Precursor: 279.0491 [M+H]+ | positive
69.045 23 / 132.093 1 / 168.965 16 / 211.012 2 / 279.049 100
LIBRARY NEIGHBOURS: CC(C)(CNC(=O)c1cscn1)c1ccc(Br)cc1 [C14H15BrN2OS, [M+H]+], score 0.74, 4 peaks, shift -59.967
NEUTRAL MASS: 278.0419
FORMULA: C13H15BrN2
FRAGMENTS: 168.965 C7H6Br+; 69.045 C3H5N2+
RDBE: 7
SMILES: Brc1ccc(CCCCn2ccnc2)cc1
NAME: Heme Oxygenase-1-IN-1
INSTRUMENT: Orbitrap ID-X
COLLISION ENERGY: 20% (normalized)
